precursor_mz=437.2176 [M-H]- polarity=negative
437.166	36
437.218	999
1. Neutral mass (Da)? 438.2243
2. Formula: C22H29F3N4O2
3. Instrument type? Orbitrap ID-X
4. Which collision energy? NCE 20%
